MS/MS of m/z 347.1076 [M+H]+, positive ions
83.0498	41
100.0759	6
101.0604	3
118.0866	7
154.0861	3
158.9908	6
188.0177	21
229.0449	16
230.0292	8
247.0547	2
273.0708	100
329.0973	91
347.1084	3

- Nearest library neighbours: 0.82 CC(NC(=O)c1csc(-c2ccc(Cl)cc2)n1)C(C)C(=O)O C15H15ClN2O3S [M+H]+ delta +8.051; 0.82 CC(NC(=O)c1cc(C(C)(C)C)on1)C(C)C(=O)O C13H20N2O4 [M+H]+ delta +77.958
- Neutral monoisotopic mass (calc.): 346.0999
- Molecular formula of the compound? C14H19FN2O5S
- Formula, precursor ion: C14H20FN2O5S+
- Fragmentation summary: 329.0973 C14H18FN2O4S+; 273.0708 C11H14FN2O3S+; 230.0292 C9H9FNO3S+; 229.0449 C9H10FN2O2S+; 188.0177 C7H7FNO2S+; 118.0866 C5H12NO2+; 100.0759 C5H10NO+; 83.0498 C5H7O+
- Write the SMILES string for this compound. CC(NC(=O)CCNS(=O)(=O)c1ccc(F)cc1)C(C)C(=O)O
- Molecule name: 3-[3-(4-fluorobenzenesulfonamido)propanamido]-2-methylbutanoic acid
- MS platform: Bruker timsTOF Pro 2
- Energy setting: 20 eV
- Collision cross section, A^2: 175.2
